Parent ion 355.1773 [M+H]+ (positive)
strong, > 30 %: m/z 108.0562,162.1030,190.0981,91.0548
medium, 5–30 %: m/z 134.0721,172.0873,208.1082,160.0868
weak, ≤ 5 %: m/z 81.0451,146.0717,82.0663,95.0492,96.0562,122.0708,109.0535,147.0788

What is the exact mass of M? 354.1692. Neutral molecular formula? C19H22N4O3. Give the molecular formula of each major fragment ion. 190.0981 C10H12N3O+; 162.1030 C9H12N3+; 134.0721 C7H8N3+; 108.0562 C5H6N3+; 91.0548 C7H7+. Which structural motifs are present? carboxylic acid, amide, benzene ring, piperidine. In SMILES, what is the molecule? C(C(=O)O)N(Cc1ccccc1)C(=O)C1CCN(c2cnccn2)CC1. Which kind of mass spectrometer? Bruker timsTOF Pro 2. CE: 40 eV. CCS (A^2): 183.8.
